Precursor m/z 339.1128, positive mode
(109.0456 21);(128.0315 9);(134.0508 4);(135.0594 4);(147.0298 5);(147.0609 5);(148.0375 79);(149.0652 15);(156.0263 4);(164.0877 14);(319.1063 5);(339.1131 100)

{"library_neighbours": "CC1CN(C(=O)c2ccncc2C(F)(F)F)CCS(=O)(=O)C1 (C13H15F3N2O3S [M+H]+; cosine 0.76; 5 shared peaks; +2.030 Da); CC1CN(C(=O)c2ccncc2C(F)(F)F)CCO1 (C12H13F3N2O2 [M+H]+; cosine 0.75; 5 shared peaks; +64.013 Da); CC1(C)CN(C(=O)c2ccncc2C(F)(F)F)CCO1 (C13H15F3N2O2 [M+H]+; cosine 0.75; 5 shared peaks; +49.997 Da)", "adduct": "[M+H]+", "neutral_mass": "338.1042", "formula": "C17H14F4N2O", "fragments": "319.1063 C17H14F3N2O+, 156.0263 C7H4F2NO+, 147.0609 C10H8F+, 135.0594 C9H8F+, 134.0508 C9H7F+", "neutral_losses": "FH (hydrogen fluoride) to 319.1063", "smiles": "O=C(c1ccncc1C(F)(F)F)N1CCC(c2ccc(F)cc2)C1", "instrument": "Bruker timsTOF Pro 2", "collision_energy": "stepped 20/40/60 eV", "ccs": "176.6"}
